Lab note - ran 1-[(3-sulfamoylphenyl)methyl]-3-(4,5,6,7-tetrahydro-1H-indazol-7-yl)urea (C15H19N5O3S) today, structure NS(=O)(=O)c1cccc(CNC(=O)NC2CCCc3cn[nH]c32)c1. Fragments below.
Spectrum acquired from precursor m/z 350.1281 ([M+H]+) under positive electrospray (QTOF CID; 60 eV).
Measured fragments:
(121.0766,100) <C7H9N2+> / (94.0659,23) <C6H8N+> / (77.0391,6) <C6H5+> / (170.0278,5) <C7H8NO2S+> / (81.0456,4) <C4H5N2+> / (80.0504,4) <C5H6N+> / (79.0553,3) <C6H7+> / (106.0532,3) <C6H6N2+> / (104.0504,2) <C7H6N+> / (81.0576,2) <C5H7N+>
CCS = 174.3
